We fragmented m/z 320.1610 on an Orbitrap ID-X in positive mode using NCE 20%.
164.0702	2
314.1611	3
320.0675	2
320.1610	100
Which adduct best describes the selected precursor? [M+NH4]+. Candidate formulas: C16H18N2O4 (+1.7 ppm), C17H14N6 (-2.7 ppm), C14H23FN2S2 (-4.9 ppm); 21 CHNOPSFCl formulas within 5 ppm. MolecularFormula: C17H14N6. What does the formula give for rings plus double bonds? 14.
